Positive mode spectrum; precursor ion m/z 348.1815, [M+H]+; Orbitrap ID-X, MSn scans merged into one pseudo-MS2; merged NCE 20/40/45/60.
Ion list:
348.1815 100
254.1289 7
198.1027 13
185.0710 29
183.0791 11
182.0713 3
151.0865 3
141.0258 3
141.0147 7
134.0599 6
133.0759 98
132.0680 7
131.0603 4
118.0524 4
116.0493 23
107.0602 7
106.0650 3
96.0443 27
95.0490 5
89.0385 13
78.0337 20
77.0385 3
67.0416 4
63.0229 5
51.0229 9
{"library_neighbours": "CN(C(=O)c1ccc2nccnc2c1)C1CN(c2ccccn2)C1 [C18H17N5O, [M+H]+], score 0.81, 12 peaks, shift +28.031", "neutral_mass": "347.1746", "formula": "C20H21N5O", "rdbe": "13", "smiles": "CN(C(=O)c1cc(-c2ccccc2)nn1C)C1CN(c2ccccn2)C1"}
